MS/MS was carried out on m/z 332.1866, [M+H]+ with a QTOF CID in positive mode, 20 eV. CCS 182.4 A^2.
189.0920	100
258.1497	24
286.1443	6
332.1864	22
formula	C19H25NO4
precursor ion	C19H26NO4+
smiles	CCOC(=O)C1CCCN1C(=O)c1cccc(C2CCCOC2)c1
